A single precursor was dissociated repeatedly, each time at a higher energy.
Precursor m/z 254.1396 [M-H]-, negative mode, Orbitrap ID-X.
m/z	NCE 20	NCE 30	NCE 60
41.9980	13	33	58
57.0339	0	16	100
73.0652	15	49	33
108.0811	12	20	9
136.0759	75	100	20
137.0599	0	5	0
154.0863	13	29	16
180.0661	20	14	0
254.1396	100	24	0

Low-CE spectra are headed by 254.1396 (C13H20NO4-); high-CE spectra are headed by 57.0339 (C3H5O-).
formula	C13H21NO4
smiles	C=CCC1(C(=O)O)CCCN1C(=O)OC(C)(C)C
